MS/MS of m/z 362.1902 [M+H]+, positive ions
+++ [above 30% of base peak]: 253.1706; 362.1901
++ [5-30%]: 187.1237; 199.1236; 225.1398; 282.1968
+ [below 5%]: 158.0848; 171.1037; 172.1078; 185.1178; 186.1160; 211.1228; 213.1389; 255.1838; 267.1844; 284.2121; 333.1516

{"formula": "C19H27N3O2S", "precursor_ion": "C19H28N3O2S+", "fragments": "282.1968 C18H24N3+; 253.1706 C17H21N2+; 225.1398 C15H17N2+; 199.1236 C13H15N2+; 187.1237 C12H15N2+", "smiles": "CCCc1ccc2nccc(N3CCCC(CNS(C)(=O)=O)C3)c2c1", "instrument": "Bruker timsTOF Pro 2", "collision_energy": "40 eV", "ccs": "183.8"}
